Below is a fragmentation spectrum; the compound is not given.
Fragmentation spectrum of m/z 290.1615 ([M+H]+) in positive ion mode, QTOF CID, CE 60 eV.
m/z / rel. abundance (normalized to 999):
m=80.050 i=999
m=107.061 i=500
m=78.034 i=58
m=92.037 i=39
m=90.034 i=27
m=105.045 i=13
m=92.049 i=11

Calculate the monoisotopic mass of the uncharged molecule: 289.1539
Which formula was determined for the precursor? C14H20N5O2+
MS2 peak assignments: 107.061 C6H7N2+, 92.037 C5H4N2+, 80.050 C5H6N+, 78.034 C5H4N+
Calculated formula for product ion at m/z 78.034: C5H4N+
How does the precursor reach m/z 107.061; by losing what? C8H13N3O2
What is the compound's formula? C14H19N5O2
Double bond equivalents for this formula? 8
Which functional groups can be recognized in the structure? tertiary amine; aniline nitrogen; pyridine; morpholine
SMILES: C1(C)CN(Cc2cccnc2N)CC(c2nc(C)no2)O1
Q: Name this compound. 3-{[(2R,6R)-2-methyl-6-(3-methyl-1,2,4-oxadiazol-5-yl)morpholin-4-yl]methyl}pyridin-2-amine
